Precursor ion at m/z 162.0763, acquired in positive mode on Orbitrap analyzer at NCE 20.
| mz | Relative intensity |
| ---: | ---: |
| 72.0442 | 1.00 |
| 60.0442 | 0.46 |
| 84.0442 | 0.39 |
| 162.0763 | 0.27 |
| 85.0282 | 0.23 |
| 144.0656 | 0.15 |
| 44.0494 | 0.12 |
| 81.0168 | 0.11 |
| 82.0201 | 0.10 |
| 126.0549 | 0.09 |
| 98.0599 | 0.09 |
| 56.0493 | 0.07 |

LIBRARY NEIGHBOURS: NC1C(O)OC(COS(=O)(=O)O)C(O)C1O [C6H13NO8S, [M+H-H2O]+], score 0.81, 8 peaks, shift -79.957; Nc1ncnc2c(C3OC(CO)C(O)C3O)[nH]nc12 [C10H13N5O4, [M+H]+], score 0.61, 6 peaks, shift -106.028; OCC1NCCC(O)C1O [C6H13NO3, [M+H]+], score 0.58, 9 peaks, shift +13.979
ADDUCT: [M+H-H2O]+
FORMULA: C6H13NO5
FRAGMENTS: 144.0656 C6H10NO3+; 126.0549 C6H8NO2+; 98.0599 C5H8NO+; 85.0282 C4H5O2+; 84.0442 C4H6NO+; 72.0442 C3H6NO+; 60.0442 C2H6NO+; 44.0494 C2H6N+
NP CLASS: Carbohydrates / Aminosugars and aminoglycosides / Aminosugars
SMILES: NC1C(O)OC(CO)C(O)C1O
NAME: 2-Amino-2-Deoxy-D-Glucopyranose
REPORTED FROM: Escherichia coli
